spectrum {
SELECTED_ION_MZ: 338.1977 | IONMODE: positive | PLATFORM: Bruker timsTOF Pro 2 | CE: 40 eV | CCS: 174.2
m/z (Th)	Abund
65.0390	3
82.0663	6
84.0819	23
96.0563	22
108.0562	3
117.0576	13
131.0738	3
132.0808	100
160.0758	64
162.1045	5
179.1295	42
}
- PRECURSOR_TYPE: [M+H]+
- Give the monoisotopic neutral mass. 337.1903
- Key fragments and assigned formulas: 179.1295 C9H15N4+, 160.0758 C10H10NO+, 132.0808 C9H10N+
- Anyone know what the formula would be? C19H23N5O
- Functional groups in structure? amide, pyridine, piperidine
- Deduced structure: O=C(C1CCCc2cccnc21)N1CCC(Nc2cccnn2)CC1
- Name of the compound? N-[1-(5,6,7,8-tetrahydroquinoline-8-carbonyl)piperidin-4-yl]pyridazin-3-amine
